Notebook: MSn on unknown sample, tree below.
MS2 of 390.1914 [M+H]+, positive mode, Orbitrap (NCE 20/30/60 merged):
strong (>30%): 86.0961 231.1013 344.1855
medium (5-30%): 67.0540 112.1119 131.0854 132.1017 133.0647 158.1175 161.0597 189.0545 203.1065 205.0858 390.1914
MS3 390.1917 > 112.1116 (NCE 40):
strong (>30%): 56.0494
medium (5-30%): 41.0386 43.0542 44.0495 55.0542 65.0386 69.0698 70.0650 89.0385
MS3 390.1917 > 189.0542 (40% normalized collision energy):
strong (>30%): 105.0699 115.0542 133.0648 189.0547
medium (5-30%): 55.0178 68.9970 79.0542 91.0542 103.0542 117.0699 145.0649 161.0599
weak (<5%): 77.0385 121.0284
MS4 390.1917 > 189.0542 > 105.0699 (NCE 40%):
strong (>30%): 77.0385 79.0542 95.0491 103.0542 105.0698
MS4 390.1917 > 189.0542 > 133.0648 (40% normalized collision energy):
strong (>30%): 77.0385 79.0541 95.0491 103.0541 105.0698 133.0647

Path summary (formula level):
C21H28NO6+ -(C14H14O6)-> C7H14N+
C21H28NO6+ -(C10H19NO3)-> C11H9O3+ -(C2O2)-> C9H9O+
Formula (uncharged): C21H27NO6
SMILES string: CCCc1cc(=O)oc2cc(OC(C)C(=O)NC(CC(C)C)C(=O)O)ccc12
